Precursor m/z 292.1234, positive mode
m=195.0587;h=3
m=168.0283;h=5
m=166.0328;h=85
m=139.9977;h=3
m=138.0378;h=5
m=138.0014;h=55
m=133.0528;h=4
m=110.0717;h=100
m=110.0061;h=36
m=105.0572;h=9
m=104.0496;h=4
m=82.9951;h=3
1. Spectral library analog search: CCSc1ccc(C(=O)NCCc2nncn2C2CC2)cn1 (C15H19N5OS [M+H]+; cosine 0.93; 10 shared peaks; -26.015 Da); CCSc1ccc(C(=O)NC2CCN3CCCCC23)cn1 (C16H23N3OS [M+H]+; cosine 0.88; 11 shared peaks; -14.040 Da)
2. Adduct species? [M+H]+
3. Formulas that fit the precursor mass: C9H20ClF2N3O3 (0.0 ppm), C13H23ClNO2P (+2.2 ppm), C7H16F3N5O4 (+2.4 ppm), C13H17N5OS (+2.6 ppm), C11H19FN3O3P (+4.5 ppm); 26 CHNOPSFCl formulas within 10 ppm
4. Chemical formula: C13H17N5OS
5. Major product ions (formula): 166.0328 C8H8NOS+, 138.0378 C7H8NS+, 138.0014 C6H4NOS+, 110.0717 C5H8N3+, 110.0061 C5H4NS+
6. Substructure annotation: amide, thioether, pyridine
7. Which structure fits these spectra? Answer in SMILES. CCSc1ccc(C(=O)NCCc2nncn2C)cn1
8. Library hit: 6-(ethylsulfanyl)-N-[2-(4-methyl-4H-1,2,4-triazol-3-yl)ethyl]pyridine-3-carboxamide
9. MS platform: Bruker timsTOF Pro 2
10. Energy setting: 40 eV
11. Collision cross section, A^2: 173.9
